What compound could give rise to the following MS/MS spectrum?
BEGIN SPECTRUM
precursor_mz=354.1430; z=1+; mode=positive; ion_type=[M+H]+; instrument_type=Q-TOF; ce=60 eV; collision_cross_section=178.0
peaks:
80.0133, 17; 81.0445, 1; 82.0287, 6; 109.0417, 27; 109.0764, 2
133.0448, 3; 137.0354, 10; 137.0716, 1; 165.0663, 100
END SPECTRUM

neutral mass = 353.1351
precursor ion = C17H19F3N3O2+
fragments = 165.0663 C8H9N2O2+, 137.0354 C6H5N2O2+, 80.0133 C4H2NO+
formula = C17H18F3N3O2
rdbe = 9
groups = amide, benzene ring, pyrazole, trifluoromethyl
smiles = c1(C)c(C(=O)NC(C)(c2ccccc2)C(F)(F)F)nn2c1OCCC2
name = 3-methyl-N-(1,1,1-trifluoro-2-phenylpropan-2-yl)-5H,6H,7H-pyrazolo[3,2-b][1,3]oxazine-2-carboxamide
